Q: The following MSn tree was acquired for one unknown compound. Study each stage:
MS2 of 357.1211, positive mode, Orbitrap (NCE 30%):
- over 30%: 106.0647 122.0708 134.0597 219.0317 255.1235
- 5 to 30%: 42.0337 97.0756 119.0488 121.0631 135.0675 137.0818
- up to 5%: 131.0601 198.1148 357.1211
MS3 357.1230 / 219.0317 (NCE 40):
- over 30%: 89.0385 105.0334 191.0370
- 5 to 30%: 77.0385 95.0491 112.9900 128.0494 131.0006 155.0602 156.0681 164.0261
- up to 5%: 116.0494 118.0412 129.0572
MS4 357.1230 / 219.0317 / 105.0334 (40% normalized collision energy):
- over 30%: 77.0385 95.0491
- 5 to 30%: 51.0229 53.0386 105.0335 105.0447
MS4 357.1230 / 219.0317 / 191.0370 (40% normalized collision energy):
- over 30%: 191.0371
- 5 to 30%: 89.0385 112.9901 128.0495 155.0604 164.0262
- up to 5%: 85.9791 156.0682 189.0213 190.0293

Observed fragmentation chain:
C17H18ClN6O+, minus C6H10N4 gives C11H8ClN2O+, minus C4H3ClN2 gives C7H5O+
C17H18ClN6O+, minus C6H10N4 gives C11H8ClN2O+, minus CO gives C10H8ClN2+
Adduct	[M+H]+
Formula	C17H17ClN6O
Smiles	Cc1nn(C)cc1C=NNC(=O)c1ccc(Cn2cc(Cl)cn2)cc1
